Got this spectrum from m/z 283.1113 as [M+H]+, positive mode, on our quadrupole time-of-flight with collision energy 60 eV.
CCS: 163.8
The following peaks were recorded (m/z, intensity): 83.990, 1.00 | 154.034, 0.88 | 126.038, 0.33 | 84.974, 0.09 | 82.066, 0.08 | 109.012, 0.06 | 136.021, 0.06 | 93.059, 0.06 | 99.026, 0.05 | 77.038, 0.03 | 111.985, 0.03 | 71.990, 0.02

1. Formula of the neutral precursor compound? C13H18N2O3S
2. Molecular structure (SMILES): C(=O)(O)CN(CC1CC1)C(=O)c1csc(C(C)C)n1
3. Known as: 2-[N-(cyclopropylmethyl)-1-[2-(propan-2-yl)-1,3-thiazol-4-yl]formamido]acetic acid
